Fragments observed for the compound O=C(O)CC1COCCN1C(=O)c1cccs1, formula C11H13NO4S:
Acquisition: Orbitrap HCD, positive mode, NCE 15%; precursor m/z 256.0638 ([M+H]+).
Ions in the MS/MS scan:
110.9899 : 100 | 86.0599 : 70 | 238.0535 : 58 | 196.0428 : 55 | 256.0639 : 51 | 128.0705 : 23 | 154.0321 : 4
